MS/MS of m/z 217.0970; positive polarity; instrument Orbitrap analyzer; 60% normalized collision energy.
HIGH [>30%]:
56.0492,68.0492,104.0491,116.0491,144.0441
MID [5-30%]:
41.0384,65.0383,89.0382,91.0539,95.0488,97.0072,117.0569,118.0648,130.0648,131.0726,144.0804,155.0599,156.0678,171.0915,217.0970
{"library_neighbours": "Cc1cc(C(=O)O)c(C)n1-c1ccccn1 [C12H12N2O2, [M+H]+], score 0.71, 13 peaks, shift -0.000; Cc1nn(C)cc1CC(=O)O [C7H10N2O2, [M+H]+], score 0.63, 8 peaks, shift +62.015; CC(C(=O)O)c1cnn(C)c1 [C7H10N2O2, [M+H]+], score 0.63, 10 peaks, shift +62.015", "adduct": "[M+H]+", "formula": "C12H12N2O2", "fragments": "171.0915 C11H11N2+, 156.0678 C10H8N2+, 155.0599 C10H7N2+", "neutral_losses": "CH2O2 (formic acid (or H2O + CO)) to 171.0915", "smiles": "CCc1[nH]c(-c2ccccc2)nc1C(=O)O"}
